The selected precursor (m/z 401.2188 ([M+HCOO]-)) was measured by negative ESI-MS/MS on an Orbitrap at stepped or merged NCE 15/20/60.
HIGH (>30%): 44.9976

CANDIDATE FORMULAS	C20H28N4O2 (-1.8 ppm), C11H30FN8O2P (-2.1 ppm), C13H33N4O5P (+4.9 ppm); 20 CHNOPSFCl formulas within 5 ppm
FORMULA	C20H28N4O2
RDBE	9
CLASS	Organoheterocyclic compounds > Furo2,3-dpyrimidines
SMILES	Cc1nc(N2CCCC(C(=O)NC3CCCC3)C2)c2c(C)c(C)oc2n1
NAME	N-CYCLOPENTYL-1-{2,5,6-TRIMETHYLFURO[2,3-D]PYRIMIDIN-4-YL}PIPERIDINE-3-CARBOXAMIDE
